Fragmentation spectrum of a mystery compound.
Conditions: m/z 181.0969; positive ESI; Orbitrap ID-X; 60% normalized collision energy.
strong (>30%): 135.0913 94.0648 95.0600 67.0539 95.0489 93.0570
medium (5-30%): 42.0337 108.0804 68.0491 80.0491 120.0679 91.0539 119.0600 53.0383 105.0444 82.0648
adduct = [M+H]+
precursor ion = C9H13N2O2+
formula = C9H12N2O2
name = 1-methyl-4,5,6,7-tetrahydro-1H-indazole-6-carboxylic acid
smiles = Cn1ncc2c1CC(C(=O)O)CC2
